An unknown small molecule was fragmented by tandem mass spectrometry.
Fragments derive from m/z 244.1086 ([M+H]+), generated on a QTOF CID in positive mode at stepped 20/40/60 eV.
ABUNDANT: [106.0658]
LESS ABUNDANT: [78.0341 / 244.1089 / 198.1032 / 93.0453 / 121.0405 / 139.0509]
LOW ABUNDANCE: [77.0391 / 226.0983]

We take [M+H]+, so the intact neutral weighs 244.1086 - 1.0073 = 243.1013 Da.
10 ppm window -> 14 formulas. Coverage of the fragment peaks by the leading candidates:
C13H13N3O2 +2.2 ppm, 100%
C10H14FN3O3 -2.5 ppm, 87%
C11H18NO3P -4.6 ppm, 70%
C8H14ClN7 +5.8 ppm, 85%
Going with C13H13N3O2 here - most fragments fit it, +2.2 ppm off, RDBE 9.
Assign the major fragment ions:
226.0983 C13H12N3O+, loss of water (H2O)
198.1032 C12H12N3+, loss of formic acid (or H2O + CO) (CH2O2)
139.0509 C6H7N2O2+, loss of C7H7N
121.0405 C6H5N2O+, loss of C7H9NO
106.0658 C7H8N+, loss of C6H6N2O2
93.0453 C5H5N2+, loss of C8H9NO2
78.0341 C5H4N+, loss of C8H10N2O2
77.0391 C6H5+, loss of C7H9N3O2
Suggested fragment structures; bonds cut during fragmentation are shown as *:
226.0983 *C(=O)c1cccc(NC(C)c2ccccn2)n1
198.1032 *c1cccc(NC(C)c2ccccn2)n1
139.0509 *Nc1cccc(C(=O)O)n1
121.0405 *Nc1cccc(C(*)=O)n1
Best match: CC(Nc1cccc(C(=O)O)n1)c1ccccn1 [C13H13N3O2]
